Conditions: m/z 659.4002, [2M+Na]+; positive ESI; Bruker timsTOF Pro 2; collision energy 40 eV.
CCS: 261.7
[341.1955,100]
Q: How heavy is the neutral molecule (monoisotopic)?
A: 318.2056
Q: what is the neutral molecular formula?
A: C17H26N4O2
